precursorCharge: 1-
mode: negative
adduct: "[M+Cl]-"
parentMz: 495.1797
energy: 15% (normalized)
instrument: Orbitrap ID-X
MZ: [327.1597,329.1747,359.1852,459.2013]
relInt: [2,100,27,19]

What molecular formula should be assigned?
C25H32O8
Top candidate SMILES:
CC12C=CC(=O)C=C1CCC1C2C(O)CC2(C)C1CCC2(O)C(=O)COC(=O)CCC(=O)O
Which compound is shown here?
Prednisolone hemisuccinate
